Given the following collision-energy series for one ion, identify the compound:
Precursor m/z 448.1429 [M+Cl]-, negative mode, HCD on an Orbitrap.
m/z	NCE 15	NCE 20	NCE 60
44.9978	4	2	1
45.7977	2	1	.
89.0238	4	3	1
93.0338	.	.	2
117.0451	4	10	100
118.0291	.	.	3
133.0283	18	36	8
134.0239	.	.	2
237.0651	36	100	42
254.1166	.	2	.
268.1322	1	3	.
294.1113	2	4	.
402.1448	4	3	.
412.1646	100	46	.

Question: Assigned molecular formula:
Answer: C25H23N3O3
Question: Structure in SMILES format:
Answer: CCc1cccc(C)c1NC(=O)COc1ccccc1C(=O)Nc1ccc(C#N)cc1
